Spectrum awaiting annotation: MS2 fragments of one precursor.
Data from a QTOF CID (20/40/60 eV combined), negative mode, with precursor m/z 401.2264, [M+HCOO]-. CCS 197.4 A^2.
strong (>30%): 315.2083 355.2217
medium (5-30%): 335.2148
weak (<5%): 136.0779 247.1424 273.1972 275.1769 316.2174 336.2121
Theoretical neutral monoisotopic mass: 356.2275. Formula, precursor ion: C20H31F2N2O4-. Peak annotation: 355.2217 C19H29F2N2O2-, 315.2083 C19H27N2O2-, 273.1972 C17H25N2O-. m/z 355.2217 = C19H29F2N2O2-. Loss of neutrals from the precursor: CH2O2 (formic acid from the adduct) to 355.2217. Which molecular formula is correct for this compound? C19H30F2N2O2. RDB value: 5. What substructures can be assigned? amide; piperidine. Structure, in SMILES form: CC(C(=O)N1CCC(C2(NC(=O)CC(C)(F)F)CC2)CC1)C1CCC1.
